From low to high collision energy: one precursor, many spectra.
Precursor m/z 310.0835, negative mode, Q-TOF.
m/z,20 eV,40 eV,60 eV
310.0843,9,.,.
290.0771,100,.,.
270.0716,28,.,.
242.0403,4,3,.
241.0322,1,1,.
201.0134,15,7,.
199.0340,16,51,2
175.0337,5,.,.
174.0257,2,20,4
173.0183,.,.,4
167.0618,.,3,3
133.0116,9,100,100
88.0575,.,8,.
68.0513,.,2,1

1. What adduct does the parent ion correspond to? [M-H]-
2. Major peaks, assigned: 290.0771 C14H13FN3OS-, 270.0716 C14H12N3OS-, 201.0134 C10H5N2OS-, 174.0257 C9H6N2S-
3. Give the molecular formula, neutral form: C14H15F2N3OS
4. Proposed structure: CCN(CC(F)F)C(=O)Nc1ncc(-c2ccccc2)s1
